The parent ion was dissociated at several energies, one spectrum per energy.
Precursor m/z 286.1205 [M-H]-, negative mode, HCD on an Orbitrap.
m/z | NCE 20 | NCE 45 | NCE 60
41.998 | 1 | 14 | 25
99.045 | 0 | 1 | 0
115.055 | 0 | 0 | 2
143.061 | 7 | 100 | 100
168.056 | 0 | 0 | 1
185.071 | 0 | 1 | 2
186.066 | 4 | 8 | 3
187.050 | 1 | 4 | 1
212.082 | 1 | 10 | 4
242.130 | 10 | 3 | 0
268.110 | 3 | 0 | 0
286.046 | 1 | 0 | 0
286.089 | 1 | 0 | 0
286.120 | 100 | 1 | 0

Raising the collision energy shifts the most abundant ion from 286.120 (C15H16N3O3-) to 143.061 (C9H7N2-).
Interpreted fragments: 242.130 C14H16N3O-; 143.061 C9H7N2-; 41.998 CNO-. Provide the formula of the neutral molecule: C15H17N3O3. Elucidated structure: O=C(O)CCCCNC(=O)c1ccc(-c2ccn[nH]2)cc1. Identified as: 5-(4-(1h-pyrazol-5-yl)benzamido)pentanoic acid.
